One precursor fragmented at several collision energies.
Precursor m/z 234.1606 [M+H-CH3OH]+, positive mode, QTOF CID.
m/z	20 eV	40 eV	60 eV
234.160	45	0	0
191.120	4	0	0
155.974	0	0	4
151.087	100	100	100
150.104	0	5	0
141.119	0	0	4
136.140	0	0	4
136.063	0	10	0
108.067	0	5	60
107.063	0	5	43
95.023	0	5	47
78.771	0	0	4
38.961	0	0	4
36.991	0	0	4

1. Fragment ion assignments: 151.087 C8H11N2O+; 136.063 C7H8N2O+; 108.067 C6H8N2+; 107.063 C6H7N2+
2. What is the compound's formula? C14H23N3O2
3. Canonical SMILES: COCC1CCC1NC(=O)c1cc(C(C)(C)C)n[nH]1
